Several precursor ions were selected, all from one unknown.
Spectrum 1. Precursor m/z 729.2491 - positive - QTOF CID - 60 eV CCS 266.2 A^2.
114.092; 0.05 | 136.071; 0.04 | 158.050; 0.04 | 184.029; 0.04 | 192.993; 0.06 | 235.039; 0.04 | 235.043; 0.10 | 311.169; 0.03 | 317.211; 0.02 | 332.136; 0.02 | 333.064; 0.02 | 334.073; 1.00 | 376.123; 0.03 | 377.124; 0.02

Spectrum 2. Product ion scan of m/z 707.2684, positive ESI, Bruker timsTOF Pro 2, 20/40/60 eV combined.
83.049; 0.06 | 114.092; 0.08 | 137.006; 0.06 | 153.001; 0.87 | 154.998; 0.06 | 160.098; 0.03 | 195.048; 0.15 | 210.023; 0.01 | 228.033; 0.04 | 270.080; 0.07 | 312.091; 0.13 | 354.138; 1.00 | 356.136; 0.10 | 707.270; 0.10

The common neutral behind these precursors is 353.1299 from 729.2491 as [2M+Na]+, 353.1306 from 707.2684 as [2M+H]+.
Which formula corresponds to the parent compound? C17H23NO5S
Assigned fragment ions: from the [2M+H]+ precursor, 354.138 C17H24NO5S+; 312.091 C14H18NO5S+; 195.048 C10H11O2S+; 153.001 C7H5O2S+; 114.092 C6H12NO+
Output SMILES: CC(C)S(=O)c1ccc(C(=O)N(CC(=O)O)C2CCOCC2)cc1
What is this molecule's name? 2-[N-(oxan-4-yl)-1-[4-(propane-2-sulfinyl)phenyl]formamido]acetic acid
